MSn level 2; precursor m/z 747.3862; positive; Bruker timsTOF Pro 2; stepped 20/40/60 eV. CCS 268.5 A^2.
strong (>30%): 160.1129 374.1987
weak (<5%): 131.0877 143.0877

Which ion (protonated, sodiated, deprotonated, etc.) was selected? [2M+H]+. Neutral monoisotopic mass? 373.1903. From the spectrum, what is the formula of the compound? C22H23N5O. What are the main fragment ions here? 160.1129 C11H14N+. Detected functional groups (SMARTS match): tertiary amine, benzene ring, pyrrolidine, pyrimidine. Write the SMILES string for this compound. Cc1ccc2c(c1)c(=O)n(C)c1nnc(CN3CCCC3c3ccccc3)n21.
